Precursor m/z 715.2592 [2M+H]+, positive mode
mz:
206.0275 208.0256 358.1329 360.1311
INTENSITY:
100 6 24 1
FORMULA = C17H19N5O2S
SMILES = Cc1nc(C2CCN(C(=O)c3ccc4c(c3)NC(=O)C(C)S4)C2)n[nH]1
INSTRUMENT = Bruker timsTOF Pro 2
COLLISION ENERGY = 60 eV
CCS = 258.8
